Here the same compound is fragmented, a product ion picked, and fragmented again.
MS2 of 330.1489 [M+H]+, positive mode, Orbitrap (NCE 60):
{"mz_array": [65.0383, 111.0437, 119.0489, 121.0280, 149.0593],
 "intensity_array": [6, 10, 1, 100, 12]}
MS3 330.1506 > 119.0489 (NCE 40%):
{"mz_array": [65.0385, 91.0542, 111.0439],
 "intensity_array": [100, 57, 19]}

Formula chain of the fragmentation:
C19H21FNO3+ -(C11H14FNO2)-> C8H7O+
FORMULA: C19H20FNO3
SMILES: C(C)Oc1ccc(C(=O)N2CCOC(c3cccc(F)c3)C2)cc1
